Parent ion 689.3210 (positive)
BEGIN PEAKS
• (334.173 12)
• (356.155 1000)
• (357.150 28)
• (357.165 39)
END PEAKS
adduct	[2M+Na]+
formula	C18H21F2N3O
instrument	Bruker timsTOF Pro 2
collision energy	20 eV
ccs	251.1
